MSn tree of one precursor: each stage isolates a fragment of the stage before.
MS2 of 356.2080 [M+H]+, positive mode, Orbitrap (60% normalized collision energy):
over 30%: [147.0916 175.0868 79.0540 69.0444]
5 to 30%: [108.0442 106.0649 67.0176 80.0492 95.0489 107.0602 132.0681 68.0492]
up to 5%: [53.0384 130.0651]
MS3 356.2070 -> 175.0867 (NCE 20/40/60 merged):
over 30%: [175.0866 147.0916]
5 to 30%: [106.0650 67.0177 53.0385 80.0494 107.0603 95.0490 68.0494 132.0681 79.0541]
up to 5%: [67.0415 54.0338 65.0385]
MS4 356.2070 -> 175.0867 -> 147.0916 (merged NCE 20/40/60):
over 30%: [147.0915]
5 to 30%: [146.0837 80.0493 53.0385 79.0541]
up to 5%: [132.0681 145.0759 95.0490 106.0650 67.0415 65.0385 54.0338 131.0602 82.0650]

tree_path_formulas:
C19H26N5O2+ -(C9H15N3O)-> C10H11N2O+ -(CO)-> C9H11N2+
FORMULA	C19H25N5O2
SMILES	Cc1nc(C2CC2)nc(C)c1C(=O)NC1CC(Cn2cccn2)CC1O
